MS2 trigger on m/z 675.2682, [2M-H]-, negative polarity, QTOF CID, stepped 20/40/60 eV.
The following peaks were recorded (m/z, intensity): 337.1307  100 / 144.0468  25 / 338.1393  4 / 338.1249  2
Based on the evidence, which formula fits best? C18H18N4O3. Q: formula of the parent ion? C36H35N8O6-. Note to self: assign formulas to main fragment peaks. 337.1307 C18H17N4O3-, 144.0468 C9H6NO-. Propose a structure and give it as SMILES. Cn1nccc1C1OCCC1NC(=O)c1cc(O)nc2ccccc12.
